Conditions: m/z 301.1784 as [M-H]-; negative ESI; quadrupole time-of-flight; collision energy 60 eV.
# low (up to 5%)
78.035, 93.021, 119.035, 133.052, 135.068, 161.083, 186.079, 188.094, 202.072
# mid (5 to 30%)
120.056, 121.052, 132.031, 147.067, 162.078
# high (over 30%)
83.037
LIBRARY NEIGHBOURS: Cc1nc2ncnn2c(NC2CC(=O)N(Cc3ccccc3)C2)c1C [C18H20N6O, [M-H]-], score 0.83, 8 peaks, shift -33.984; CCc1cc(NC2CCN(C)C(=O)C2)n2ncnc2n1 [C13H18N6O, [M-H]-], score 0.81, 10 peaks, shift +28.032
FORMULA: C15H22N6O
FRAGMENTS: 162.078 C7H8N5-, 147.067 C7H7N4-, 135.068 C6H7N4-, 133.052 C6H5N4-, 132.031 C5H2N5-, 121.052 C5H5N4-
GROUPS: lactam; pyrimidine
SMILES: C1C(=O)N(C(C)(C)C)CC1Nc1cc(CC)nc2ncnn12
